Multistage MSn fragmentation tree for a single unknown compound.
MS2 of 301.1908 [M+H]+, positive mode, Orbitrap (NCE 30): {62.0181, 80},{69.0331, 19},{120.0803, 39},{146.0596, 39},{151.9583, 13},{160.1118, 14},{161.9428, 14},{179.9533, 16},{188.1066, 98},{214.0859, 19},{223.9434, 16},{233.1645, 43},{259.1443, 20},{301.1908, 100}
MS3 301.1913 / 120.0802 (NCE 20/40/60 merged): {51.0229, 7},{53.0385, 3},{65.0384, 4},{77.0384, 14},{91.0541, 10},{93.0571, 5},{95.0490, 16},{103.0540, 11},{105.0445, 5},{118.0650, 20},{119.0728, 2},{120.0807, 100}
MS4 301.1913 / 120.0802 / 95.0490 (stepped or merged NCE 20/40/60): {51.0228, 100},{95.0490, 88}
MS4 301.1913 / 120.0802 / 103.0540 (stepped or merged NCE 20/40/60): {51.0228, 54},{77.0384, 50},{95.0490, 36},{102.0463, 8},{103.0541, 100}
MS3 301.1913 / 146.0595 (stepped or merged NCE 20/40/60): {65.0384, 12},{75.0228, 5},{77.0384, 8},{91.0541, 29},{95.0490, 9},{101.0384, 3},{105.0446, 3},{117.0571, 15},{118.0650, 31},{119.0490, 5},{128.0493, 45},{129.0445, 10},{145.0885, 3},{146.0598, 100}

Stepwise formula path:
C18H25N2O2+, minus C10H15NO2 gives C8H10N+, minus H3N gives C8H7+
C18H25N2O2+, minus C9H17NO gives C9H8NO+
1. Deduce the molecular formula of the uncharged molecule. C18H24N2O2
2. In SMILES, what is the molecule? c1cc(C(=O)NCCC(C)C)c2c(c1)N(C(=O)C1CC1)CC2
3. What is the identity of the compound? 1-CYCLOPROPANECARBONYL-N-(3-METHYLBUTYL)-2,3-DIHYDRO-1H-INDOLE-4-CARBOXAMIDE
